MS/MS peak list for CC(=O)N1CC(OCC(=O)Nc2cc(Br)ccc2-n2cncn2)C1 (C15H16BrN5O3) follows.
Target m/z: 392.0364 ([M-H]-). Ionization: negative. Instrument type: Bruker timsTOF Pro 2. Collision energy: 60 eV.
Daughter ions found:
peak_mz | INTENSITY
68.025 | 2
78.918 | 83
130.041 | 4
171.045 | 6
194.956 | 5
198.056 | 3
209.967 | 100
219.952 | 11
249.963 | 6
CCS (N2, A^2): 194.1
